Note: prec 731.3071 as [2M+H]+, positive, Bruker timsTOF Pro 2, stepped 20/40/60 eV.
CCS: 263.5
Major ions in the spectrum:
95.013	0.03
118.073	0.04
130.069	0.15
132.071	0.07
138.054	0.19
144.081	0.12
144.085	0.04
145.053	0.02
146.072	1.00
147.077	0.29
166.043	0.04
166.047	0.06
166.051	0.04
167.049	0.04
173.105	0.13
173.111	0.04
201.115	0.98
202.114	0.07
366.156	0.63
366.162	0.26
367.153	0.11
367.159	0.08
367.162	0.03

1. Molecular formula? C19H19N5O3
2. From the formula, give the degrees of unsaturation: 13
3. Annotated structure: CC(NC(=O)c1ccoc1)C(=O)N1CC(n2cc(-c3ccccc3)nn2)C1
